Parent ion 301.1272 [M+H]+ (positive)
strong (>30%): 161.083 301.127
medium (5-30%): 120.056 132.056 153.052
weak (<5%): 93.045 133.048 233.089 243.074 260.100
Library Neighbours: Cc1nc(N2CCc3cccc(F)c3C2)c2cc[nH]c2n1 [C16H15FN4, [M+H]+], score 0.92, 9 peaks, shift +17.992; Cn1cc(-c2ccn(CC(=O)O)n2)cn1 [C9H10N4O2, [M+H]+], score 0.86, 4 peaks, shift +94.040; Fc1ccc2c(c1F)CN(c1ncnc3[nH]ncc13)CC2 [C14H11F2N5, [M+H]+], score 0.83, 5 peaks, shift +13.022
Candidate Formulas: C9H21ClN4O5 (-0.4 ppm), C12H26Cl2N2S (+1.8 ppm), C15H19ClF2N2 (-1.9 ppm), C16H14F2N4 (+4.2 ppm); 38 CHNOPSFCl formulas within 10 ppm
Formula: C16H14F2N4
Rdbe: 11
Smiles: Cc1nc(N2CCc3ccc(F)c(F)c3C2)c2cc[nH]c2n1
Instrument: Bruker timsTOF Pro 2
Collision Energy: 40 eV
